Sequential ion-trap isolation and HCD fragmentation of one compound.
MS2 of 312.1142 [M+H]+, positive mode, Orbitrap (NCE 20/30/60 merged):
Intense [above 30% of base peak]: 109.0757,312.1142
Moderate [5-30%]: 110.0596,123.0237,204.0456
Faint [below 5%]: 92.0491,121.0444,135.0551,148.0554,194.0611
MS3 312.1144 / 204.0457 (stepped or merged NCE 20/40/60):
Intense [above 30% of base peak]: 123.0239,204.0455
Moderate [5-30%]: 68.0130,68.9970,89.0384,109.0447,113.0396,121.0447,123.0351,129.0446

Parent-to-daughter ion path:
C17H15FN3O2+, minus C6H8N2 gives C11H7FNO2+
{"formula": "C17H14FN3O2", "smiles": "Cc1cccnc1NC(=O)Cc1cc(-c2ccccc2F)on1"}
